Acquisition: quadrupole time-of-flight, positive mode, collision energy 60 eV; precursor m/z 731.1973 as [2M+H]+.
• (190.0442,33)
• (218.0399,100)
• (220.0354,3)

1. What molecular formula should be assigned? C18H15N5O2S
2. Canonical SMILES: S(Cc1nc(-c2ccccc2OC)no1)c1nncn1-c1ccccc1
